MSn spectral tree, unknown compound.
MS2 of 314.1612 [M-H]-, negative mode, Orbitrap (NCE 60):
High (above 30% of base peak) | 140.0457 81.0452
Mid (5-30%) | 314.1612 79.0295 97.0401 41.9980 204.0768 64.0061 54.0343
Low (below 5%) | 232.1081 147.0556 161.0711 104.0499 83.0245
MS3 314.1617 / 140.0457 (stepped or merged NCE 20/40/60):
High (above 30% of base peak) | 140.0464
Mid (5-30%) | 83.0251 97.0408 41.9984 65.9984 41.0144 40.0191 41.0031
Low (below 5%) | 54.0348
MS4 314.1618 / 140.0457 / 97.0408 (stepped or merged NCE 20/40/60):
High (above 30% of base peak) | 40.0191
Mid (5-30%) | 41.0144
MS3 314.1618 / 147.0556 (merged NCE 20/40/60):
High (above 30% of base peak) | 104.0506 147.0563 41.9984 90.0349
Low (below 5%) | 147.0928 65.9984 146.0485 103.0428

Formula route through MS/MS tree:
C16H20N5O2-, minus C11H14N2 gives C5H6N3O2-, minus CHNO gives C4H5N2O-
FORMULA	C16H21N5O2
SMILES	C1C2CCC(CC1n1cc(C)cn1)N2c1cc(=O)n(C)c(=O)[nH]1
